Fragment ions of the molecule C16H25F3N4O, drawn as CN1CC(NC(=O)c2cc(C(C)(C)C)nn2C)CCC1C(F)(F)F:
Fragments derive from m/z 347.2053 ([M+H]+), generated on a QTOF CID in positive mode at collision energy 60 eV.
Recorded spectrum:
mz	intensity (%)
82.065	18
96.081	17
97.089	20
112.037	16
122.084	24
138.053	29
165.103	89
166.084	100
Ion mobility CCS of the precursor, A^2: 187.8
